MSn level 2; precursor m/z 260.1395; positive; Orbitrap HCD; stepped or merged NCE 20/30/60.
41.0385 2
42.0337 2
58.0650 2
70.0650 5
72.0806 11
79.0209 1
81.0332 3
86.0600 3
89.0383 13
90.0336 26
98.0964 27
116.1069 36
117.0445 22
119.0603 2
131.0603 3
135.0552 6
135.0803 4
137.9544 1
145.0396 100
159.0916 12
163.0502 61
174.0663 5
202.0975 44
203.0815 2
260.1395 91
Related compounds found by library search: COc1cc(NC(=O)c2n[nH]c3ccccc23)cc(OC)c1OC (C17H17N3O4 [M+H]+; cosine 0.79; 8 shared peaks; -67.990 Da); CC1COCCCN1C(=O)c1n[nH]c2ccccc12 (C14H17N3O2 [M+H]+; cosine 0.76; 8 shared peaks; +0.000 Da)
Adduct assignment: [M+H]+
What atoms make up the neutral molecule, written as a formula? C14H17N3O2
SMILES: CC1CN(C(=O)c2n[nH]c3ccccc23)CCCO1
